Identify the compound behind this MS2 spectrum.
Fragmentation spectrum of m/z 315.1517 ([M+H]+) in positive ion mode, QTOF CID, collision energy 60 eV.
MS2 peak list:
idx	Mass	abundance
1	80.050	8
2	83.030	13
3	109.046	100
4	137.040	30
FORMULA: C18H19FN2O2
SMILES: Cc1ccc(F)cc1C(=O)NCc1ccnc(OCC2CC2)c1
